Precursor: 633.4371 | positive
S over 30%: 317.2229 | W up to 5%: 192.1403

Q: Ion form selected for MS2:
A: [2M+H]+
Q: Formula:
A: C19H28N2O2
Q: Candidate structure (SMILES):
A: O=C(NC1CCCCC1)N1CCC(CO)(c2ccccc2)CC1
Q: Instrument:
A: Bruker timsTOF Pro 2
Q: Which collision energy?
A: 20 eV
Q: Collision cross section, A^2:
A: 263.4
